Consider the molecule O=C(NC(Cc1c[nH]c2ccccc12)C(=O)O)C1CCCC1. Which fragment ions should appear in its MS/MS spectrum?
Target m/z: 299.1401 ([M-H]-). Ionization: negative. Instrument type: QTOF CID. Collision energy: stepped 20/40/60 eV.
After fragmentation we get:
74.024 -> I=5 [C2H4NO2-]
112.076 -> I=8 [C6H10NO-]
116.050 -> I=12 [C8H6N-]
126.092 -> I=8 [C7H12NO-]
130.065 -> I=4 [C9H8N-]
142.066 -> I=4 [C10H8N-]
152.071 -> I=10 [C8H10NO2-]
170.082 -> I=41 [C8H12NO3-]
203.083 -> I=12 [C11H11N2O2-]
255.150 -> I=8 [C16H19N2O-]
299.141 -> I=100 [C17H19N2O3-]
